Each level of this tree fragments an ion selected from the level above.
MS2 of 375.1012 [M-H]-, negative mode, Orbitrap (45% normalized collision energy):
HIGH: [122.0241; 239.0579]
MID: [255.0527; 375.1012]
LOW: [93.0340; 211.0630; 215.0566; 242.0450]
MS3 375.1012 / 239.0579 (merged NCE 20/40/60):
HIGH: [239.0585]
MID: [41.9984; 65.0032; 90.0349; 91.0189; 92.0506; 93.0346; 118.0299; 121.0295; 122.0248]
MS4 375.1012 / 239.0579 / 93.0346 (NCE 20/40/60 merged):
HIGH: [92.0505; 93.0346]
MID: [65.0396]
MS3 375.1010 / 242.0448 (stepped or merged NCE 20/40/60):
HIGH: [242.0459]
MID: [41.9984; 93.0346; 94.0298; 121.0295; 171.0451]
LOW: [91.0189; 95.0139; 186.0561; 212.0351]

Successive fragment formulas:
C18H19N2O5S-, minus C4H10NO2S gives C14H9NO3-, minus C8H4NO2 gives C6H5O-
1. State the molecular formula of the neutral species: C18H20N2O5S
2. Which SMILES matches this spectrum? CCN(CC)S(=O)(=O)c1ccc(NC(=O)c2ccc3c(c2)OCO3)cc1
